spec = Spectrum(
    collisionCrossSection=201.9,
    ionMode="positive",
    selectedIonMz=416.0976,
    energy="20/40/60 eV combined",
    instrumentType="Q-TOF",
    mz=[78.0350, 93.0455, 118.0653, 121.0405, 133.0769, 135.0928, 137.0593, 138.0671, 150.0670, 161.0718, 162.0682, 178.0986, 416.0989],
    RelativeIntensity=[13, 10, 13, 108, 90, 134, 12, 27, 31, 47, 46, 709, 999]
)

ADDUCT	[M+H]+
FORMULA	C20H22BrN3O2
SMILES	O=C(NC1(c2cccc(Br)c2)CCOCC1)c1ccc(NC2CC2)nc1
